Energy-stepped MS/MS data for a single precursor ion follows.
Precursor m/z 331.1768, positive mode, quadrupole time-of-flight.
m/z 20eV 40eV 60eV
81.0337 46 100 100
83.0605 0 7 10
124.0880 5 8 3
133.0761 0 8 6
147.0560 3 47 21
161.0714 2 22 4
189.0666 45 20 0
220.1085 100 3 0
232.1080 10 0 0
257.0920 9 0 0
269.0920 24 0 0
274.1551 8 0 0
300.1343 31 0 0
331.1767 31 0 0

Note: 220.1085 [C11H14N3O2+] is the top peak at low CE, replaced by 81.0337 [C5H5O+] once the energy is high.
adduct: [M+H]+
formula: C17H22N4O3
smiles: CN(Cc1ccco1)C(=O)C1CCC(=O)N(C)C1c1ccnn1C
name: (2S,3S)-N-[(furan-2-yl)methyl]-N,1-dimethyl-2-(1-methyl-1H-pyrazol-5-yl)-6-oxopiperidine-3-carboxamide
